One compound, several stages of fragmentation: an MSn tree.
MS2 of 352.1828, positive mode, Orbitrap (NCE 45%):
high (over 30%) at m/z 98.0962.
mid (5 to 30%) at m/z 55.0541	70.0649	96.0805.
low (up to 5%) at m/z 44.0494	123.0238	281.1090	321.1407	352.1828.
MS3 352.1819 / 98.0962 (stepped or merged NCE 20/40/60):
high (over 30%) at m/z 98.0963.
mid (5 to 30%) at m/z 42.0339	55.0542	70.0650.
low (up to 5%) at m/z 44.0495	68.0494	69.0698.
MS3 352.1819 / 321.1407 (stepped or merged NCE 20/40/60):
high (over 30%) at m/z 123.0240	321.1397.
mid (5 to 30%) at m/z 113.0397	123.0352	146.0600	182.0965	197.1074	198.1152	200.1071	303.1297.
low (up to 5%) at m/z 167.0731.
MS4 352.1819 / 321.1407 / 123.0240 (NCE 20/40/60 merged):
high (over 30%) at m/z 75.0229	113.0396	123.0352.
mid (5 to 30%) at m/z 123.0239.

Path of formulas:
C21H23FN3O+, minus C15H11FN2O gives C6H12N+
C21H23FN3O+, minus CH5N gives C20H18FN2O+, minus C13H14N2 gives C7H4FO+
adduct: [M+H]+
formula: C21H22FN3O
class: Indoles
smiles: CN1CCC(c2c[nH]c3ccc(NC(=O)c4ccc(F)cc4)cc23)CC1
